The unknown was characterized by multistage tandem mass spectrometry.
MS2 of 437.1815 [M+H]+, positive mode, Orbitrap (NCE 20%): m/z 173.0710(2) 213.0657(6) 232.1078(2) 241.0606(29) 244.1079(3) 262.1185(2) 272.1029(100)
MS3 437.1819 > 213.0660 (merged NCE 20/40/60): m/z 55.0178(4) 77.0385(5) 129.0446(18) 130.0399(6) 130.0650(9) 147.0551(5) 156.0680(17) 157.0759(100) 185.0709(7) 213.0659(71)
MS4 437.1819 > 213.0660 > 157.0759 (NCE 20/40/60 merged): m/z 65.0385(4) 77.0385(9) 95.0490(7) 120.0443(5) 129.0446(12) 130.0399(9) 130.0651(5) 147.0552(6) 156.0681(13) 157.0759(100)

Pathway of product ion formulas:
C23H25N4O5+ -(C11H16N2O3)-> C12H9N2O2+ -(C2O2)-> C10H9N2+
1. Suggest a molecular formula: C23H24N4O5
2. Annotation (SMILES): CCOC(=O)c1cccc(NC(=O)Cn2c(=O)c(CCC(=O)NC)nc3ccccc32)c1
3. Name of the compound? ETHYL 3-(2-{3-[2-(METHYLCARBAMOYL)ETHYL]-2-OXO-1,2-DIHYDROQUINOXALIN-1-YL}ACETAMIDO)BENZOATE
